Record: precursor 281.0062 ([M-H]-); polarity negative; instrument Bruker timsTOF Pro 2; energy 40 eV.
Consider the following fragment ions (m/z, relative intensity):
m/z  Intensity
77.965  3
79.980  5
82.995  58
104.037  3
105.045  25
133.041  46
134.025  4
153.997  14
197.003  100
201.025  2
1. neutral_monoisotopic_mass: 282.0133
2. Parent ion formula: C11H9N2O3S2-
3. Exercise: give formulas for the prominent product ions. 197.003 C7H5N2O3S-, 153.997 C6H4NO2S-, 82.995 C4H3S-, 79.980 H2NO2S-
4. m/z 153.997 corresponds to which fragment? C6H4NO2S-
5. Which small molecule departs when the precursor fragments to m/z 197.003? C4H4S
6. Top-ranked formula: C11H10N2O3S2
7. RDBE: 8
8. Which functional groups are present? amide; sulfonamide; benzene ring; thiophene
9. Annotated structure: s1cccc1C(=O)Nc1ccc(S(N)(=O)=O)cc1
10. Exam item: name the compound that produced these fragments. N-(4-sulfamoylphenyl)thiophene-2-carboxamide
